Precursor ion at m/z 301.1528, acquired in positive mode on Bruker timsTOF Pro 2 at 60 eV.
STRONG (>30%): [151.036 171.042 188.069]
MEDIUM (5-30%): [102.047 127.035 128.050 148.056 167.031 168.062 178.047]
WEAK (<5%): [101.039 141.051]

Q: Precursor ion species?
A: [M+H]+
Q: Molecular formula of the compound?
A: C15H19F3N2O
Q: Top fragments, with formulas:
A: 188.069 C9H9F3N+; 171.042 C9H6F3+; 168.062 C9H8F2N+; 128.050 C9H6N+; 127.035 C7H5F2+
Q: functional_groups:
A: amide, secondary amine, benzene ring, trifluoromethyl
Q: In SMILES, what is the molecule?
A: CC(NCC1CCC1)(C(N)=O)c1cccc(C(F)(F)F)c1
